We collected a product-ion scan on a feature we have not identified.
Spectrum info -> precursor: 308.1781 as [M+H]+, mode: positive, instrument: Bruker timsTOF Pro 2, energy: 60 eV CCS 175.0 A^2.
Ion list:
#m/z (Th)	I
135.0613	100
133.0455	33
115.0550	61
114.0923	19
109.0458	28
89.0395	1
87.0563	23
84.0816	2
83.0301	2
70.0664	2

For [M+H]+ the neutral molecule weighs 308.1781 - 1.0073 = 307.1708.
Got 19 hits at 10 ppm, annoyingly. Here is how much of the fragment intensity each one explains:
C16H25N3OS -3.3 ppm, 89%
C16H22FN3O2 +4.0 ppm, 100%
C19H21N3O +7.7 ppm, 40%
C21H22FN -9.1 ppm, 84%
C11H25N5O3S +9.8 ppm, 66%
The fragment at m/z 109.0458 argues against C16H25N3OS, since only C16H22FN3O2 gives a fit, namely C7H6F+.
Fragment-based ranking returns C16H22FN3O2; error = +4.0 ppm, RDBE = 7.
With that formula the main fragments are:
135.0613 C9H8F+, loss of C7H15N3O2
133.0455 C9H6F+, loss of C7H17N3O2
114.0923 C6H12NO+, loss of C10H11FN2O
109.0458 C7H6F+, loss of C9H17N3O2; fluorobenzyl
87.0563 C3H7N2O+, loss of C13H16FNO
Bond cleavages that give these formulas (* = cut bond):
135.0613 *C1CCc2cc(F)ccc21
133.0455 *C1CCc2cc(F)ccc21
114.0923 *CCN1CCOCC1
109.0458 *Cc1cc(F)ccc1*
These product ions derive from c1(F)ccc2c(c1)CCC2NC(=O)NCCN1CCOCC1, molecular formula C16H22FN3O2.
